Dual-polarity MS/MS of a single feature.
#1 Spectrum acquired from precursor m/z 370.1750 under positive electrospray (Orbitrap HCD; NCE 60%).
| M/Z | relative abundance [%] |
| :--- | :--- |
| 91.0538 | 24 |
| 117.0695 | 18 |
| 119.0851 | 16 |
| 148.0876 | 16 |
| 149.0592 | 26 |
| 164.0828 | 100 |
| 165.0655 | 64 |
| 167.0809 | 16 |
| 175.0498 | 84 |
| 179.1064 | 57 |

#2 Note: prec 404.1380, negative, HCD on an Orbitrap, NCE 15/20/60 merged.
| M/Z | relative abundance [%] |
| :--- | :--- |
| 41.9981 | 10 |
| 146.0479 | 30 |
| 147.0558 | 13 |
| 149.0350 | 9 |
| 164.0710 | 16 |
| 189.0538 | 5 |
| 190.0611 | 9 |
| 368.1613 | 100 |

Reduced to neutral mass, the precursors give 369.1677 from 370.1750 as [M+H]+, 369.1686 from 404.1380 as [M+Cl]-.
formula: C20H23N3O4
fragments: from the [M+Cl]- precursor, 368.1613 C20H22N3O4-; 189.0538 C9H7N3O2-; 147.0558 C8H7N2O-; 41.9981 CNO-
smiles: COc1cc(C)c(C(C)NC(=O)c2ccc3[nH]c(=O)n(C)c3c2)cc1OC
name: N-[1-(4,5-dimethoxy-2-methylphenyl)ethyl]-3-methyl-2-oxo-2,3-dihydro-1H-1,3-benzodiazole-5-carboxamide
